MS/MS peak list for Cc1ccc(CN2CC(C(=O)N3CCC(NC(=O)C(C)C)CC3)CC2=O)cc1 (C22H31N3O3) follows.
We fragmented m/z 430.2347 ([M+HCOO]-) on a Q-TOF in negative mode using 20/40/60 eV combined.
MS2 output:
384.228: 100% [C22H30N3O3-], 214.087: 33% [C13H12NO2-], 169.134: 22% [C9H17N2O-], 237.160: 10% [C13H21N2O2-], 430.234: 7%, 86.061: 4% [C4H8NO-], 140.107: 3% [C8H14NO-], 109.016: 2%, 167.120: 2% [C9H15N2O-]
CCS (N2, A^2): 209.5
